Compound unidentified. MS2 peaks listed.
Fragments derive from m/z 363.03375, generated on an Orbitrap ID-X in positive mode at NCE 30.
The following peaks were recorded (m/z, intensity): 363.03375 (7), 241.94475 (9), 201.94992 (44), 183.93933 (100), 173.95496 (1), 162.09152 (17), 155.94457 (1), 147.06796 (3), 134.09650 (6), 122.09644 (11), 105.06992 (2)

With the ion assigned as [M+H]+, the free molecule has mass 363.03375 - 1.0073 = 362.0265.
The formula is C16H15BrN2O3 (-0.4 ppm, RDBE 10).
Diagnostic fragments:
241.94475 C8H5BrNO3+, loss of C8H11N
201.94992 C6H5BrNO2+, loss of C10H11NO
183.93933 C6H3BrNO+, loss of C10H13NO2
162.09152 C10H12NO+, loss of C6H4BrNO2
134.09650 C9H12N+, loss of C7H4BrNO3
122.09644 C8H12N+, loss of C8H4BrNO3
Substructure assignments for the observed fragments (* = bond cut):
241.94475 *C(=O)COC(=O)c1cncc(Br)c1
201.94992 *OC(=O)c1cncc(Br)c1
183.93933 *C(=O)c1cncc(Br)c1
162.09152 *CC(=O)N(C)c1cccc(C)c1
Assigned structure Cc1cccc(N(C)C(=O)COC(=O)c2cncc(Br)c2)c1; molecular formula C16H15BrN2O3.
